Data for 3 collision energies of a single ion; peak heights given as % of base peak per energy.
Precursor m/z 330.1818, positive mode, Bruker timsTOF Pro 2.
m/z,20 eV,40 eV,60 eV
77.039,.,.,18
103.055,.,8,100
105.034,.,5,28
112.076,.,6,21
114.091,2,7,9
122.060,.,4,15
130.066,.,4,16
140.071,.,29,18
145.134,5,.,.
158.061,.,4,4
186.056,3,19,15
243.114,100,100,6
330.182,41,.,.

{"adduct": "[M+H]+", "formula": "C18H23N3O3", "name": "N-methyl-N-[2-(morpholin-4-yl)ethyl]-2-(2-phenyl-1,3-oxazol-4-yl)acetamide", "smiles": "O1CCN(CCN(C)C(=O)Cc2coc(-c3ccccc3)n2)CC1"}
